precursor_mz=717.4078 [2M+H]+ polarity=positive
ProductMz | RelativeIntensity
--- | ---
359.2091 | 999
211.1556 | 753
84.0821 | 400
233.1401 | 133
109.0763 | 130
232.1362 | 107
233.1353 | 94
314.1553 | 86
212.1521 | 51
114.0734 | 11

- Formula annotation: C19H26N4O3
- What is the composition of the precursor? C38H53N8O6+
- Predicted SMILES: COc1ccc(CC(=O)N2CCCCC2c2nnc(CN(C)C)o2)cc1
- Which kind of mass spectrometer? Bruker timsTOF Pro 2
- Energy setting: 40 eV
- Collision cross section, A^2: 261.1
